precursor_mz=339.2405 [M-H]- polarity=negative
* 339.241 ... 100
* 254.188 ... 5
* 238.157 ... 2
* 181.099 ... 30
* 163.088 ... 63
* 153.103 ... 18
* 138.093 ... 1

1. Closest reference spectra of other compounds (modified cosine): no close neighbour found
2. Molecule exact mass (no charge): 340.2474
3. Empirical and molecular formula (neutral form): C17H32N4O3
4. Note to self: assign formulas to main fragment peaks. 254.188 C13H24N3O2-; 181.099 C9H13N2O2-; 163.088 C9H11N2O-; 153.103 C8H13N2O-
5. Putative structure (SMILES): CCCNC(=O)NC(=O)CNC1(C(=O)N(CC)CC)CCCCC1
6. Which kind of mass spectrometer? Bruker timsTOF Pro 2
7. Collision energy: 20 eV
8. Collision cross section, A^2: 190.2
